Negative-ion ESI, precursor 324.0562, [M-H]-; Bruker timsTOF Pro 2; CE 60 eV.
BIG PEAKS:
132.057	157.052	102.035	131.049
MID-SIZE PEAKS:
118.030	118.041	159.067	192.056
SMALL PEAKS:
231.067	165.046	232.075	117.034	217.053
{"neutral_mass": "325.0633", "precursor_ion": "C15H10N5O2S-", "fragments": "159.067 C8H7N4-; 157.052 C8H5N4-; 102.035 C7H4N-", "formula": "C15H11N5O2S", "rdbe": "13", "groups": "aniline nitrogen; nitrile; sulfonamide; benzene ring; pyridine; pyrazole", "smiles": "N#Cc1cccc(S(=O)(=O)Nc2cccnc2-n2cccn2)c1"}
